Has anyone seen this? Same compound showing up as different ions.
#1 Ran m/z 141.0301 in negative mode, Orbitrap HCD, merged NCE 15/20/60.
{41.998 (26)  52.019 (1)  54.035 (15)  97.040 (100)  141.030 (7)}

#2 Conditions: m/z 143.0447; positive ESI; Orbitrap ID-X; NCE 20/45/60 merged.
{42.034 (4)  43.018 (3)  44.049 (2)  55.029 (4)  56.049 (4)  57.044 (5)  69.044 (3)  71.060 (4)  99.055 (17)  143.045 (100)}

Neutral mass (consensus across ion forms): 142.0374 from 141.0301 as [M-H]-, 142.0374 from 143.0447 as [M+H]+
Q: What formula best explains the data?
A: C5H6N2O3
Q: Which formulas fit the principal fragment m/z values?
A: from the [M-H]- precursor, 97.040 C4H5N2O-, 41.998 CNO-
Q: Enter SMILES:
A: Cn1c(C(=O)O)c[nH]c1=O
Q: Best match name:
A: 3-Methyl-2-oxo-2,3-dihydro-1H-imidazole-4-carboxylic acid
